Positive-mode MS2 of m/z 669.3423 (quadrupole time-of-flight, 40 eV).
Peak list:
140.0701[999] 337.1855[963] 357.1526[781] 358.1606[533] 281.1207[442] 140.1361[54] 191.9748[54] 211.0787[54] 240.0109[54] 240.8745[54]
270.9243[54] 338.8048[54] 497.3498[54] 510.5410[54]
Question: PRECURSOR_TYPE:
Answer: [2M+H]+
Question: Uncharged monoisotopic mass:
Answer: 334.1681
Question: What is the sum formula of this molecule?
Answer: C21H22N2O2
Question: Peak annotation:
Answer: 140.0701 C7H10NO2+
Question: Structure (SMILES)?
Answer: O=C1CCCCN1CC(=O)N1CCc2c(-c3ccccc3)cccc21
Question: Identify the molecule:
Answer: 1-[2-oxo-2-(4-phenyl-2,3-dihydro-1H-indol-1-yl)ethyl]piperidin-2-one
